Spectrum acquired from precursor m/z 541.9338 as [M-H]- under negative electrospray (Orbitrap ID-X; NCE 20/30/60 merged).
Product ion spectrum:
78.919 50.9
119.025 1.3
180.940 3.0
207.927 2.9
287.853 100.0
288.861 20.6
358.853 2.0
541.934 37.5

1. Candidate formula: C22H15Br2N3O4
2. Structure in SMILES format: O=C(NCc1ccc(Oc2ccccc2)cc1)c1nc(-c2cc(Br)c(O)c(Br)c2)no1
